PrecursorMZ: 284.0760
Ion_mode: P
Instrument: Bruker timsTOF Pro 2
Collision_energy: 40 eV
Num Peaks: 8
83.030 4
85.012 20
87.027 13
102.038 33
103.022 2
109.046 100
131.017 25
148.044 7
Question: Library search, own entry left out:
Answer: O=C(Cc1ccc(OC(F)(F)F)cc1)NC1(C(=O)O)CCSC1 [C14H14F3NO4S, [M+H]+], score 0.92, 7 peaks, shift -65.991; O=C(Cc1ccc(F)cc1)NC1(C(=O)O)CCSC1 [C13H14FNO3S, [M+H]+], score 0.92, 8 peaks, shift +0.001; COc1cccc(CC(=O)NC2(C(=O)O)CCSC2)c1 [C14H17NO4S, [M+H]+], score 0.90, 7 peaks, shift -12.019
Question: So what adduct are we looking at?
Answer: [M+H]+
Question: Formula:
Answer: C13H14FNO3S
Question: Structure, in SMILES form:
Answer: O=C(Cc1ccccc1F)NC1(C(=O)O)CCSC1
